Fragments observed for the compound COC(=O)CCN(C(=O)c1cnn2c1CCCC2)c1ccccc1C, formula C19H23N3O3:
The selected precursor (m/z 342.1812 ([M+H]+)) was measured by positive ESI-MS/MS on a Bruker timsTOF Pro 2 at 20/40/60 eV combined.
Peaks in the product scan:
major (>30%): [149.072]
moderate (5-30%): [121.041 134.097 178.087 342.182]
minor (<5%): [91.055 94.066 118.066 119.072 220.098]
Collision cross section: 181.2
